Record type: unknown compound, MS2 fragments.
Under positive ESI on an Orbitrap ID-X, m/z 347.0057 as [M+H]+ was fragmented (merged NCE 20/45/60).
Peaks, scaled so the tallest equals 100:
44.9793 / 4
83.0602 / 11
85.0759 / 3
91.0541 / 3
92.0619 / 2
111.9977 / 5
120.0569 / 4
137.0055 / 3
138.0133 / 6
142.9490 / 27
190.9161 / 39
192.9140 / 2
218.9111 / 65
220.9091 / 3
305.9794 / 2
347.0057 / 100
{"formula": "C12H15BrN2O3S", "smiles": "CCOc1ccc(Br)cc1S(=O)(=O)N1CCN=C1C", "name": "1-[(5-bromo-2-ethoxyphenyl)sulfonyl]-2-methyl-4,5-dihydro-1H-imidazole"}
